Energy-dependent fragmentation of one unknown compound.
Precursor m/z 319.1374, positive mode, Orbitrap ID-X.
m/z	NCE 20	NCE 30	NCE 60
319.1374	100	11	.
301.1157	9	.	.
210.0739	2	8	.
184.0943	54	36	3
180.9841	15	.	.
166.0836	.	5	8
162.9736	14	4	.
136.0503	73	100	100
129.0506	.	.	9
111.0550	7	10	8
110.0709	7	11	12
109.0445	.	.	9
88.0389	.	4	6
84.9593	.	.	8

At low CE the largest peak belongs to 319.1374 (C13H18F3N4O2+); by high CE, 136.0503 (C6H6N3O+) is largest.
Precursor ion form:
[M+H]+
MS2 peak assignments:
184.0943 C7H13F3NO+; 136.0503 C6H6N3O+; 111.0550 C5H7N2O+; 110.0709 C5H8N3+
Which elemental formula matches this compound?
C13H17F3N4O2
Annotation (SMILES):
Cc1nccc(NC(=O)N2CCCC(O)(C(F)(F)F)CC2)n1
